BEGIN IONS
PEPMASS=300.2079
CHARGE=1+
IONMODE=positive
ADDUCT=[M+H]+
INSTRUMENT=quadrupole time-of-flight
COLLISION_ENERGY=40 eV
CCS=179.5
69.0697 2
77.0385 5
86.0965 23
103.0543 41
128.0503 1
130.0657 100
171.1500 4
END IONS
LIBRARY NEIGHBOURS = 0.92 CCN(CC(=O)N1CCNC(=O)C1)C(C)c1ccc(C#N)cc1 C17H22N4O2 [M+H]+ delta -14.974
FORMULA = C18H25N3O
PRECURSOR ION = C18H26N3O+
FRAGMENTS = 171.1500 C9H19N2O+; 130.0657 C9H8N+; 103.0543 C8H7+; 86.0965 C5H12N+; 77.0385 C6H5+
DIAGNOSTIC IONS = 77.0385 = phenyl
SMILES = CCN(CC(=O)NC1CCCC1)C(C)c1ccc(C#N)cc1
NAME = 2-{[1-(4-cyanophenyl)ethyl](ethyl)amino}-N-cyclopentylacetamide
